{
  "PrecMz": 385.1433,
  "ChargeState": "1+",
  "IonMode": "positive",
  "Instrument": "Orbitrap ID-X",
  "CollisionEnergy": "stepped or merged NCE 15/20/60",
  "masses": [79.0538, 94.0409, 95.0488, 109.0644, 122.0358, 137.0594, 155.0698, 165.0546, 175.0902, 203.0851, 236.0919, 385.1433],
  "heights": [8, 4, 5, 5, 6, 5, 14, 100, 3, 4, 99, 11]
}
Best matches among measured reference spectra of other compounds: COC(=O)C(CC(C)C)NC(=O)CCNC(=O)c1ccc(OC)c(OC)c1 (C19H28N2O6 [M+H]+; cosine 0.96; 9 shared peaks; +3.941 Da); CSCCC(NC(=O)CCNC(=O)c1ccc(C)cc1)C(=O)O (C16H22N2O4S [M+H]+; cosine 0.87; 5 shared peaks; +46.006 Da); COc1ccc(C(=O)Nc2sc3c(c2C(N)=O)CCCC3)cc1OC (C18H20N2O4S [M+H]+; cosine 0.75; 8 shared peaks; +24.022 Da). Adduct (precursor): [M+H]+. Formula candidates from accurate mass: C17H24N2O6S (+1.3 ppm), C19H26Cl2N2O2 (-2.9 ppm), C18H17F5N4 (-3.4 ppm); 63 CHNOPSFCl formulas within 5 ppm. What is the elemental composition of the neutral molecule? C17H24N2O6S. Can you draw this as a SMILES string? COc1ccc(C(=O)NCCC(=O)NC(CCSC)C(=O)O)cc1OC.
